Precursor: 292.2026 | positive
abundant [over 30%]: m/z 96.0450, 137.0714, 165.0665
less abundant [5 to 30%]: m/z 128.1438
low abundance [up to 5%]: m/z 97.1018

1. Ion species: [M+H]+
2. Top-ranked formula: C16H25N3O2
3. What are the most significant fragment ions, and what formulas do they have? 165.0665 C8H9N2O2+, 137.0714 C7H9N2O+, 128.1438 C8H18N+, 97.1018 C7H13+, 96.0450 C5H6NO+
4. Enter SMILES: Cc1nc(C)c(CC(=O)N(C)CC2CCCCC2)c(=O)[nH]1
5. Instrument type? Bruker timsTOF Pro 2
6. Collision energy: 40 eV
7. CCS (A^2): 173.1
